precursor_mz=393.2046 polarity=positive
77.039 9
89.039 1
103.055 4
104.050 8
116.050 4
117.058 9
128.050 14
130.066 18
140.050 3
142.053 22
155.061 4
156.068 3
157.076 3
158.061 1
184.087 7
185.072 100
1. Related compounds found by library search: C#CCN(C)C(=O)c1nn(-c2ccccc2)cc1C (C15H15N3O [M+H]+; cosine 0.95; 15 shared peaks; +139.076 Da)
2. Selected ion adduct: [M+H]+
3. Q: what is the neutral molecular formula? C21H24N6O2
4. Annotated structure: COc1cc(C)nc(N2CCN(C(=O)c3nn(-c4ccccc4)cc3C)CC2)n1
5. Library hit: 4-methoxy-6-methyl-2-[4-(4-methyl-1-phenyl-1H-pyrazole-3-carbonyl)piperazin-1-yl]pyrimidine
6. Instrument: Bruker timsTOF Pro 2
7. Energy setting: 60 eV
8. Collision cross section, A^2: 188.6
